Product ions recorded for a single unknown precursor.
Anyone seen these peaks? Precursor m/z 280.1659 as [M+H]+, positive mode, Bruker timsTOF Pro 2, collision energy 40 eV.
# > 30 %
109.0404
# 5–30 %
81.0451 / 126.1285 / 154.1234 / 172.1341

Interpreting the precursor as [M+H]+ gives M = 280.1659 - 1.0073, i.e. 279.1586 Da.
Considering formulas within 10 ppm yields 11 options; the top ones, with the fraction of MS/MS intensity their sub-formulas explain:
C14H21N3O3 +1.2 ppm, 100%
C11H22FN3O4 -2.9 ppm, 27%
C12H26NO4P -4.7 ppm, 27%
Most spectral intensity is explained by C14H21N3O3; it sits at +1.2 ppm with RDBE 6.
Breaking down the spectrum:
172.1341 C9H18NO2+, loss of C5H4N2O
154.1234 C9H16NO+, loss of C5H6N2O2
126.1285 C8H16N+, loss of C6H6N2O3
109.0404 C5H5N2O+, loss of C9H17NO2
81.0451 C4H5N2+, loss of C10H17NO3
Q: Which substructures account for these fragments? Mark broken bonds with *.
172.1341 *N1CCCC(C(C)(C)C(=O)O)C1
126.1285 *N1CCCC(C(*)(C)C)C1
109.0404 *C(=O)c1c[nH]c(C)n1
81.0451 *c1c[nH]c(C)n1
With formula C14H21N3O3, the structure that explains the spectrum is Cc1nc(C(=O)N2CCCC(C(C)(C)C(=O)O)C2)c[nH]1.
